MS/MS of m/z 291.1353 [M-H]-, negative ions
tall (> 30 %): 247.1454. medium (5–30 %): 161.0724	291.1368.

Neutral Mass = 292.1423
Formula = C15H20N2O4
Neutral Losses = CO2 (carbon dioxide) to 247.1454
Groups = carboxylic acid; amide; pyridine
Smiles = Cc1nc(C(=O)NCCOC2CCCC2)ccc1C(=O)O
Instrument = Bruker timsTOF Pro 2
Collision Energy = 20 eV
Ccs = 182.1
